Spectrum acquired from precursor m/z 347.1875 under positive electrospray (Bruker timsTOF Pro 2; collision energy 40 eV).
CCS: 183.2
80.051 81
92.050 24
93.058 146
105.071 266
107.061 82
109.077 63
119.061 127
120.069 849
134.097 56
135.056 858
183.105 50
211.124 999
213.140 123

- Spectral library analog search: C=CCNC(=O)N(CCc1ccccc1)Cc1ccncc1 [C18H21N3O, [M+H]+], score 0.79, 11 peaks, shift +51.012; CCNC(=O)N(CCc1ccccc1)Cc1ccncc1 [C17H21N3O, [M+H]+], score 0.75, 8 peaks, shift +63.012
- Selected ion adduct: [M+H]+
- Which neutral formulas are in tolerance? C15H27ClF4N2 (+1.0 ppm), C21H22N4O (+2.5 ppm), C13H29F2N2O4P (-8.9 ppm), C13H29ClF2N4S (+9.5 ppm); 43 CHNOPSFCl formulas within 10 ppm
- What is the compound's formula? C21H22N4O
- Substructure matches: urea, benzene ring, pyridine
- Give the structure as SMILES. O=C(NCc1ccncc1)N(CCc1ccccc1)Cc1ccncc1
